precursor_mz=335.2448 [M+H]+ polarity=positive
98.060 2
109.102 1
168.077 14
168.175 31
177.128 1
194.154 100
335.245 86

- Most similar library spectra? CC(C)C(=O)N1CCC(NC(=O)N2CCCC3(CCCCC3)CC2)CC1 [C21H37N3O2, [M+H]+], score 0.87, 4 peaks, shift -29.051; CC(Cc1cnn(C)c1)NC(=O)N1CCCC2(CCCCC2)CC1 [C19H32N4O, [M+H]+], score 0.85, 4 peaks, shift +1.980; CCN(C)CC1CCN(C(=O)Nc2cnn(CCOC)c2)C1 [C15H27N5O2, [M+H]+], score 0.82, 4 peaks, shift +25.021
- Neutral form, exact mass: 334.2369
- Provide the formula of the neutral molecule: C18H30N4O2
- Structure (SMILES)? Cc1noc(CCCNC(=O)N2CCCC3(CCCCCC3)C2)n1
- Instrument: Bruker timsTOF Pro 2
- Energy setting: 20 eV
- Collision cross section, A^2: 184.7
